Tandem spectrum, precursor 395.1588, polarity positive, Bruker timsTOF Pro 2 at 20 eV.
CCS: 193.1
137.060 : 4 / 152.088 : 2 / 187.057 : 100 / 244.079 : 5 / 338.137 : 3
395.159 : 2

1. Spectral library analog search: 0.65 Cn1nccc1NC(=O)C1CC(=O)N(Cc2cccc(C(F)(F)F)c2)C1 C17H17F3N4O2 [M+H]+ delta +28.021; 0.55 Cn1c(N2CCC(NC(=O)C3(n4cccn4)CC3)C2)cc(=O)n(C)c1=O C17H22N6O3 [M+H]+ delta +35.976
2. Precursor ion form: [M+H]+
3. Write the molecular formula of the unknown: C20H21F3N2O3
4. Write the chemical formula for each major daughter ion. 244.079 C11H12F2NO3+, 137.060 C8H9O2+
5. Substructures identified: methoxy; urea; benzene ring; aryl fluoride
6. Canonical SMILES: COc1cc(CN(C)C(=O)NC2CC2c2ccc(F)cc2)ccc1OC(F)F
7. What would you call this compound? 1-{[4-(difluoromethoxy)-3-methoxyphenyl]methyl}-3-[(1R,2S)-2-(4-fluorophenyl)cyclopropyl]-1-methylurea
